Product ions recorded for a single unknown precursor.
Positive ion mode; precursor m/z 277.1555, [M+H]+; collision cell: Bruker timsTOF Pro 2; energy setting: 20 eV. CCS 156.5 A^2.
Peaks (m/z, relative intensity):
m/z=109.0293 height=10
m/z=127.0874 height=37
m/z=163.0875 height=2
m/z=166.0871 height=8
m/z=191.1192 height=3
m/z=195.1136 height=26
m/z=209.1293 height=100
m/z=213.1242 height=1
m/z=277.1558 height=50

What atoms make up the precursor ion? C15H21N2O3+. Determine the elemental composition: C15H20N2O3. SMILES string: Cc1ccoc1C(=O)N1CCCN(C(=O)C2CC2)CC1.
